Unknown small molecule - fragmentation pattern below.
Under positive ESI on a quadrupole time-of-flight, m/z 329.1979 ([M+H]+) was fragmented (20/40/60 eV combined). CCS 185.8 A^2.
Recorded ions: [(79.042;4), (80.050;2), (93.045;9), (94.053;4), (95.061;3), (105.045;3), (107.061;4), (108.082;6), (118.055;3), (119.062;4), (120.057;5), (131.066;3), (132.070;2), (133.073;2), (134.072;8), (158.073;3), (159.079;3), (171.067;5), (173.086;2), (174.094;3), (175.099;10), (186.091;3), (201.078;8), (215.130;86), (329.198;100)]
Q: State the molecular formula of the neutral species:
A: C18H24N4O2
Q: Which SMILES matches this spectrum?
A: c1c(C)nn(-c2ccncc2)c1NC(=O)C(CC)OC1CCCC1
